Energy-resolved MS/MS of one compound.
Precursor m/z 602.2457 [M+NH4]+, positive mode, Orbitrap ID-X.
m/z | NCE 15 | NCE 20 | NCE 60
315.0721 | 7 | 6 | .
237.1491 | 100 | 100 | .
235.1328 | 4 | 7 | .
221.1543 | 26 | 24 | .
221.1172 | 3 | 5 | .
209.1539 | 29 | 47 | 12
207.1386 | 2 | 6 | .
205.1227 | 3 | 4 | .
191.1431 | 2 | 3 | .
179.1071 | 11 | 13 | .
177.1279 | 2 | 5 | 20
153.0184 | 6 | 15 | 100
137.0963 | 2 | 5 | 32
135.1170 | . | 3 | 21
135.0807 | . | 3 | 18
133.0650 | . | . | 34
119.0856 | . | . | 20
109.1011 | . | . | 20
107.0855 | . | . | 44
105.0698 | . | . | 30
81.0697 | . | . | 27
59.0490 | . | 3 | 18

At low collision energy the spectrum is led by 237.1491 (C14H21O3+); at high energy, 153.0184 (C7H5O4+) takes over.
State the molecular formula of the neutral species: C27H36O14
What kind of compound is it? Benzoic acids and derivatives
Top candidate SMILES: C1(=O)C(C)(C)C(=O)C(=CC(C)(C)O)C(O)(OC2OC(COC(=O)c3cc(O)c(O)c(O)c3)C(O)C(O)C2O)C1(C)C
